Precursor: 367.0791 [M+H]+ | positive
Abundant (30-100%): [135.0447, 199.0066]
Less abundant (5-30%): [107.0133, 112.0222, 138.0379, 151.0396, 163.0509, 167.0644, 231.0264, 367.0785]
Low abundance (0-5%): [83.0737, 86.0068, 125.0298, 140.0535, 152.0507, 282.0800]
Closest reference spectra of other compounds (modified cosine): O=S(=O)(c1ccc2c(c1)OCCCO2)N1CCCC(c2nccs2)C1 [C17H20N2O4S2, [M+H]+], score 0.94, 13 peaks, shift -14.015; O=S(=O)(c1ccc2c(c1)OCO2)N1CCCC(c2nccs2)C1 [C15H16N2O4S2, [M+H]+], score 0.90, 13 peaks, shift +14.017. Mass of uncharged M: 366.0708. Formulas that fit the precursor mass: C16H18N2O4S2 (+2.8 ppm), C13H23Cl2F2O3P (-3.2 ppm), C14H21ClFN2O2PS (-4.3 ppm), C17H11FN6OS (+5.2 ppm), C12H15F5O7 (-5.4 ppm); 159 CHNOPSFCl formulas within 10 ppm. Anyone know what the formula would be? C16H18N2O4S2. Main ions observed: 199.0066 C8H7O4S+; 167.0644 C8H11N2S+; 135.0447 C8H7O2+; 112.0222 C5H6NS+; 107.0133 C6H3O2+. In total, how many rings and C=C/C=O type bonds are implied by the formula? 9. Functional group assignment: sulfonamide; benzene ring; piperidine; thiazole. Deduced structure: O=S(=O)(c1ccc2c(c1)OCCO2)N1CCCC(c2nccs2)C1. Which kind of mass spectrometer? Bruker timsTOF Pro 2. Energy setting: 40 eV.
